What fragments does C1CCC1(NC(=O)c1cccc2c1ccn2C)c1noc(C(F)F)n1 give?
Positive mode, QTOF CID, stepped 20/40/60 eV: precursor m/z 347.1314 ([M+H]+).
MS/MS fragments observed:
+++ (over 30%): [130.0656 [C9H8N+] / 158.0609]
++ (5 to 30%): [103.0547]
+ (up to 5%): [77.0393 / 128.0501]
CCS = 177.8
